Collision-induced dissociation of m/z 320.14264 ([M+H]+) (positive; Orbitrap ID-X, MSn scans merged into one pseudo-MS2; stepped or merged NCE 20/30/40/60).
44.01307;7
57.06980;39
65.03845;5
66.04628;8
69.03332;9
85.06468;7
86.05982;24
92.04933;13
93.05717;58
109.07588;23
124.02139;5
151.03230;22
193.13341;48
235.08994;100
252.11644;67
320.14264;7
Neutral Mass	319.1354
Formula	C16H21N3O2S
Diagnostic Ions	57.06980 = butyl cation
Smiles	CC(C)CC(=O)Nc1ccc(NC(=S)NC(=O)C2CC2)cc1
